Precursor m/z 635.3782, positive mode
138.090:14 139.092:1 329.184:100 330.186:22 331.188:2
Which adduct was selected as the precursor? [2M+Na]+. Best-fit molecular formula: C17H26N2O3. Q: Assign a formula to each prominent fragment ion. 329.184 C17H26N2NaO3+; 138.090 C6H13NNaO+. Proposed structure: C(O)C1(C)CCCN1C(=O)NCc1ccc(OCC)c(C)c1. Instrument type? Bruker timsTOF Pro 2. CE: 20/40/60 eV combined. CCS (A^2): 244.9.
